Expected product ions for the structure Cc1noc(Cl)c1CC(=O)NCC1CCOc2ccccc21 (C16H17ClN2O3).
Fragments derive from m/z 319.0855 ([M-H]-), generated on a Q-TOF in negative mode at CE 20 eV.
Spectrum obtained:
(283.109, 999),(256.096, 430),(150.044, 70),(110.025, 65),(145.065, 36),(94.031, 34),(96.044, 28)
